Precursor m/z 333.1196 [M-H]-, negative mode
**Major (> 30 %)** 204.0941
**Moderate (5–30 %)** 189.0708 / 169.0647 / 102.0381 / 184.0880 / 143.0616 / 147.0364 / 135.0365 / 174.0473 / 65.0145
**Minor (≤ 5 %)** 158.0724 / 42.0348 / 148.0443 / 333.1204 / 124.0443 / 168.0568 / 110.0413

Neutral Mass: 334.1264
Formula: C16H19FN4OS
Fragments: 204.0941 C11H11FN3-; 184.0880 C11H10N3-; 169.0647 C10H7N3-; 147.0364 C8H4FN2-; 135.0365 C7H4FN2-; 102.0381 C4H8NS-; 65.0145 C3HN2-; 42.0348 C2H4N-
Smiles: Cc1cc(C)n(-c2ccc(NC(=O)N3CCSCC3)cc2F)n1
Instrument: Orbitrap ID-X, MSn scans merged into one pseudo-MS2
Collision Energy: NCE 20/30/40/60 merged
